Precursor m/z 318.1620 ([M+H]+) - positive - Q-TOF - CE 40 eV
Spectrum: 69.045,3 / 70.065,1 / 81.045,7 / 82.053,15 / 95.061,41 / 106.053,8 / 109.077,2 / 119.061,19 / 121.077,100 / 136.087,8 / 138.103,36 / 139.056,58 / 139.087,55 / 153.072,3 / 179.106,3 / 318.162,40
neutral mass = 317.1540
formula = C17H20FN3O2
smiles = COc1ccc(CCC(=O)NC2CCc3nccn3C2)cc1F
